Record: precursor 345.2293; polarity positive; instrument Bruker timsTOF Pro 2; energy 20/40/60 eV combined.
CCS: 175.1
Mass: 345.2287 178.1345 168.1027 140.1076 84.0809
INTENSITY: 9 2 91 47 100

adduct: [M+H]+
neutral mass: 344.2212
precursor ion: C19H29N4O2+
fragments: 168.1027 C9H14NO2+, 140.1076 C8H14NO+, 84.0809 C5H10N+
diagnostic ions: 84.0809 = tetrahydropyridinium (piperidine type)
formula: C19H28N4O2
rdbe: 8
groups: amide; aniline nitrogen; pyridine; piperidine
smiles: CCC(=O)N1CCCCC1C(=O)N1CCCN(c2ccccn2)CC1
